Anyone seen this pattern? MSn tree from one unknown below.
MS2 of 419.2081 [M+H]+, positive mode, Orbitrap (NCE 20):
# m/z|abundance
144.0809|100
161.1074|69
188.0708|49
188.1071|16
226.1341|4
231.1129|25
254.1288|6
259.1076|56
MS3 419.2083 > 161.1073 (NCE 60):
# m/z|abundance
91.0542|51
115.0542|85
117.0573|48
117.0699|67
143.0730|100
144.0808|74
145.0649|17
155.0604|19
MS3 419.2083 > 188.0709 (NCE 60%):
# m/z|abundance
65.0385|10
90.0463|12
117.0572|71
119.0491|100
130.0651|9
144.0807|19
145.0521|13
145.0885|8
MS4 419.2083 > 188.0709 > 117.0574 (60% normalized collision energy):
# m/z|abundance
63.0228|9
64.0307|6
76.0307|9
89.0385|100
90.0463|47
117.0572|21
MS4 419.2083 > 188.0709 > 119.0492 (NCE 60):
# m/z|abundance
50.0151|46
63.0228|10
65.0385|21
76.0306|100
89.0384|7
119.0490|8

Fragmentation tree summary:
C24H27N4O3+ -(C14H14N2O3)-> C10H13N2+
C24H27N4O3+ -(C13H17N3O)-> C11H10NO2+ -(C3H3O2)-> C8H7N+
{"formula": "C24H26N4O3", "smiles": "COc1ccc2c(c1)cc(C(=O)NC(C)C(=O)NCCc1c[nH]c3ccccc13)n2C"}
